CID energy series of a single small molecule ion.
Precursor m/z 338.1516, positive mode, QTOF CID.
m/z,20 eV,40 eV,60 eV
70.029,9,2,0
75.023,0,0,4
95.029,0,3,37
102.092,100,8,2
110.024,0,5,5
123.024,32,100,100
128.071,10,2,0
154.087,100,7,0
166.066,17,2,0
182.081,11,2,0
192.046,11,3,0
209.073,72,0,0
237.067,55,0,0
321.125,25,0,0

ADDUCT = [M+H]+
FRAGMENTS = 321.125 C16H18FN2O4+; 237.067 C11H10FN2O3+; 209.073 C10H10FN2O2+; 192.046 C10H7FNO2+; 182.081 C9H12NO3+; 166.066 C9H9FNO+; 128.071 C6H10NO2+; 123.024 C7H4FO+
FORMULA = C16H20FN3O4
SMILES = C1C(OCC)CN1C(=O)C(CC(N)=O)NC(=O)c1ccccc1F
